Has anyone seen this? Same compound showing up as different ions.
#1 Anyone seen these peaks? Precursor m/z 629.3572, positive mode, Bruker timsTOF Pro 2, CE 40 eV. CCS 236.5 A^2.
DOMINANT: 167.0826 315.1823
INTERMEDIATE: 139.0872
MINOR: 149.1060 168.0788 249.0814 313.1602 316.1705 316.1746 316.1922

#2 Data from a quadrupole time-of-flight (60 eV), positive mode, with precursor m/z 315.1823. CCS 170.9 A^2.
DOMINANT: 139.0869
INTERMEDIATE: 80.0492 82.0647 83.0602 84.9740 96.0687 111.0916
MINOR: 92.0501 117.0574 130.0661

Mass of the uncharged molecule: 314.1750 from 629.3572 as [2M+H]+, 314.1750 from 315.1823 as [M+H]+.
Question: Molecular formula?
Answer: C17H22N4O2
Question: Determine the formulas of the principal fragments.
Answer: from the [2M+H]+ precursor, 315.1823 C17H23N4O2+; 167.0826 C8H11N2O2+; 139.0872 C7H11N2O+
Question: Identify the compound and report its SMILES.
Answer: O=C1N(CC(=O)N2CCCC2c2cccnc2)CCN1C1CC1
